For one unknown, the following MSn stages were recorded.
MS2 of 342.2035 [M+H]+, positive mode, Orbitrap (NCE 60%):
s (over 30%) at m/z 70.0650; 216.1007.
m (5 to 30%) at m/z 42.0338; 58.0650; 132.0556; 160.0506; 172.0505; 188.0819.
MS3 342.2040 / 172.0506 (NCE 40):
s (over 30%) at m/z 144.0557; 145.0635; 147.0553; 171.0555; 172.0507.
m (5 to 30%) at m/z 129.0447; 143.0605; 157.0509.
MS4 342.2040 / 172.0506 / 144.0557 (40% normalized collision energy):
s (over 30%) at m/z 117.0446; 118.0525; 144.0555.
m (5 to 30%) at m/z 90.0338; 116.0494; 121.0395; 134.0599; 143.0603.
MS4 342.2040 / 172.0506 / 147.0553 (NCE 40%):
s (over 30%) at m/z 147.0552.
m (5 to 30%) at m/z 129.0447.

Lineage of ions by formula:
C17H24N7O+, minus C8H18N4 gives C9H6N3O+, minus CO gives C8H6N3+
Chemical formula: C17H23N7O
Inferred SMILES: O=c1[nH]c2cccc(N3CCN(Cc4nc(C(C)C)n[nH]4)CC3)c2[nH]1
